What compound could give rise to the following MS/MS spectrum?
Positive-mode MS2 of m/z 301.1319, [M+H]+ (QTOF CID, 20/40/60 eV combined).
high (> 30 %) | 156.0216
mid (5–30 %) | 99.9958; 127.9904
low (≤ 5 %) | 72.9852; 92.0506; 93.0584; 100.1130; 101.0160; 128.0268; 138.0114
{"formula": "C14H21ClN2O3", "smiles": "CCn1cc(Cl)cc1C(=O)N(CC(=O)O)CC(C)(C)C"}
